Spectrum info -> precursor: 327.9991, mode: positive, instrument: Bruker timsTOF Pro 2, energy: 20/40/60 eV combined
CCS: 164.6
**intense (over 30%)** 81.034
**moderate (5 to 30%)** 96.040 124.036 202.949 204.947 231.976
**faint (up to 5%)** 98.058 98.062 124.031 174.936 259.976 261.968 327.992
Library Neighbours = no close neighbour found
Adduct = [M+H]+
Formula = C13H11BrFNO3
Smiles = N(Cc1ccco1)C(=O)COc1ccc(Br)cc1F
